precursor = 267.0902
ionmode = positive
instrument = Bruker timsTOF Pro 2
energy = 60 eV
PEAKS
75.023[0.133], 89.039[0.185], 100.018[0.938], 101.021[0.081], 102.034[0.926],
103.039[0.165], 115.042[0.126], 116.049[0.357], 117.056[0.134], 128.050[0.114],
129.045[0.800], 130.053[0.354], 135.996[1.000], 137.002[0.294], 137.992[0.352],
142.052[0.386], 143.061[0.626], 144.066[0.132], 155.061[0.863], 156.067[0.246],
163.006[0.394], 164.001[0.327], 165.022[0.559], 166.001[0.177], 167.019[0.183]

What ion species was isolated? [M+H]+. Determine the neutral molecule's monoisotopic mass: 266.0822. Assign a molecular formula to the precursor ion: C13H16ClN2O2+. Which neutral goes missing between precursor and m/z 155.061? C3H9ClO2. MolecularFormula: C13H15ClN2O2. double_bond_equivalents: 7. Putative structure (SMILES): c1(C#N)ccc(N2CCOC(COC)C2)cc1Cl.
